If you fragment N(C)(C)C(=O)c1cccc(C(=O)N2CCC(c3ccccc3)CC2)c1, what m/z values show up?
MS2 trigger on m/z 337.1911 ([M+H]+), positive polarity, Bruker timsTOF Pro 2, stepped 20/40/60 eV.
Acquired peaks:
(72.045;4)  (75.024;4)  (77.040;4)  (91.055;9)  (103.019;5)  (105.034;7)  (117.070;4)  (120.081;6)  (133.029;30)  (145.102;2)  (148.076;14)  (176.071;51)  (292.134;7)  (337.193;100)
